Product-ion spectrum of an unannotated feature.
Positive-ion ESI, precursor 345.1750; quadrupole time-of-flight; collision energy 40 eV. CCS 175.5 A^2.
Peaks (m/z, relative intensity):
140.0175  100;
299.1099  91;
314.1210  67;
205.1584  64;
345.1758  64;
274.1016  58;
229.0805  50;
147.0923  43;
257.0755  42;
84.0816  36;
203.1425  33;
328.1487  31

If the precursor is [M+H]+, then M = 345.1750 - 1.0073 = 344.1677 Da.
Formula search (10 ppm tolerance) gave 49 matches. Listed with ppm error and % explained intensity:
C10H26ClFN8S +1.0 ppm, 85%
C18H24N4OS +1.9 ppm, 100%
C17H26ClFN2O2 +3.0 ppm, 78%
C18H24N4OS explains the most fragment signal, so it is taken as the formula (+1.9 ppm, 9 rings plus double bonds).
Annotated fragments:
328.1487 C18H22N3OS+, loss of ammonia (H3N)
314.1210 C16H18N4OS+, loss of C2H7
299.1099 C16H17N3OS+, loss of C2H8N
274.1016 C14H16N3OS+, loss of C4H9N
257.0755 C14H13N2OS+, loss of C4H12N2
229.0805 C13H13N2S+, loss of C5H12N2O
147.0923 C9H11N2+, loss of C9H14N2OS
140.0175 C6H6NOS+, loss of C12H19N3
84.0816 C5H10N+, loss of C13H15N3OS
Observed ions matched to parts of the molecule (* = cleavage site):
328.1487 *C(=O)c1csc(CNc2cccc(N3CCN(CC)CC3)c2)c1
314.1210 *N1CCN(c2cccc(NCc3cc(C(N)=O)cs3)c2)CC1
299.1099 *C(=O)c1csc(CNc2cccc(N3CCN(*)CC3)c2)c1
140.0175 *Cc1cc(C(N)=O)cs1
On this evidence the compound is 5-({[3-(4-ethylpiperazin-1-yl)phenyl]amino}methyl)thiophene-3-carboxamide (C18H24N4OS), SMILES CCN1CCN(c2cccc(NCc3cc(C(N)=O)cs3)c2)CC1.
